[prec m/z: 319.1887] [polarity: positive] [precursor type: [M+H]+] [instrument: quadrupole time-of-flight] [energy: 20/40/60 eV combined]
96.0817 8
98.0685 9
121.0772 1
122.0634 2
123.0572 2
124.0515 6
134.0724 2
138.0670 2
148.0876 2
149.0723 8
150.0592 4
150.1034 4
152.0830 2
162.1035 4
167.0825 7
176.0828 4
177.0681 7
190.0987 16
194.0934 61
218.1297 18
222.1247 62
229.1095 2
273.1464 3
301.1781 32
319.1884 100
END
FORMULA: C15H22N6O2
SMILES: OC1(Cc2nncn2C)CCCN(c2cc(OCC)ncn2)C1
